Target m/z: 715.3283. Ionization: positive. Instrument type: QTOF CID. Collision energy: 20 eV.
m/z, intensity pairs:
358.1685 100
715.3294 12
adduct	[2M+H]+
formula	C18H20FN5O2
